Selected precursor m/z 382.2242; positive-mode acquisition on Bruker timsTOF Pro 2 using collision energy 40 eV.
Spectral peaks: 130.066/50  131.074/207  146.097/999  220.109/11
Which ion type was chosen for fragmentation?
[M+H]+
Give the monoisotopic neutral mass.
381.2165
PRECURSOR_FORMULA:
C21H28N5O2+
Fragment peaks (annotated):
146.097 C10H12N+, 131.074 C9H9N+, 130.066 C9H8N+
Annotation, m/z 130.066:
C9H8N+
What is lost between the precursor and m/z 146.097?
C11H16N4O2
Proposed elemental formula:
C21H27N5O2
What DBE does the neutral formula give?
11
Which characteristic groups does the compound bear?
amide, secondary amine, aniline nitrogen, benzene ring, piperidine, pyrazole
Connectivity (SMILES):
C1CNCCC12Cn1nc(C(=O)NC3c4ccccc4NC3(C)C)cc1CO2
